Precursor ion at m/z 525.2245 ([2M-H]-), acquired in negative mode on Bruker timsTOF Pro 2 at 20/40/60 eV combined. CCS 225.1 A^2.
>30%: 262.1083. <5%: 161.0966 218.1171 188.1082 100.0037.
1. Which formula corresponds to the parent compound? C14H17NO4
2. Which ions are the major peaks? 262.1083 C14H16NO4-
3. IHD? 7
4. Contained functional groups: carboxylic acid, amide, benzene ring
5. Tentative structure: O=C(O)CNC(=O)C1(c2ccccc2)CCOCC1
